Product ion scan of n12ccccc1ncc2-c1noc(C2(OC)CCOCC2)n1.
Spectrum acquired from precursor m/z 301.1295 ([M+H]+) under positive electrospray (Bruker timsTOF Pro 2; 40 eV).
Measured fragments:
strong (>30%): 144.057
medium (5-30%): 85.066 159.067 160.053 187.063
weak (<5%): 115.076 118.054 301.130
Collision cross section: 173.8
